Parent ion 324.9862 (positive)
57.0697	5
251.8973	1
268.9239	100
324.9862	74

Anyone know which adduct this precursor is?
[M+H]+
Best-fit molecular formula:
C9H13IN2OS
Product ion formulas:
268.9239 C5H6IN2OS+, 57.0697 C4H9+
Hydrogen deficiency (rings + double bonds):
4
Can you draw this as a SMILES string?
CCCCSc1nc(=O)c(I)c(C)[nH]1
Which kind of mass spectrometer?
Orbitrap ID-X
Collision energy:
NCE 20%
